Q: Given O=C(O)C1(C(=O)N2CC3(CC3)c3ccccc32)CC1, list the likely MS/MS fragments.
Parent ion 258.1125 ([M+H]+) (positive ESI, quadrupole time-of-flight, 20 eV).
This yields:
95.0137, int 16
97.0292, int 3
113.0242, int 87
118.0659, int 7
144.0814, int 5
146.0974, int 88
172.0764, int 42
212.0715, int 7
222.0913, int 4
225.0791, int 4
240.1029, int 100
258.1137, int 50
CCS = 158.1
